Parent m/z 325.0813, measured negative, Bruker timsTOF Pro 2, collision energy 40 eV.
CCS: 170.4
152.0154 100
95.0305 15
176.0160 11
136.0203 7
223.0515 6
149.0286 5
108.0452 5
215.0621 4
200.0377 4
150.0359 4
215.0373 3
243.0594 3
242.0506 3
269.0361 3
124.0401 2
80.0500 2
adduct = [M-H]-
candidate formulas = C15H13F3N2O3 (+2.3 ppm), C11H12F2N8S (+3.7 ppm), C10H14N8O3S (-7.3 ppm); 80 CHNOPSFCl formulas within 10 ppm
formula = C15H13F3N2O3
groups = amide, benzene ring, pyridine, aryl fluoride
smiles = c1(OCC(F)F)cc(F)ccc1NC(=O)c1ccn(C)c(=O)c1
name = N-[2-(2,2-difluoroethoxy)-4-fluorophenyl]-1-methyl-2-oxo-1,2-dihydropyridine-4-carboxamide
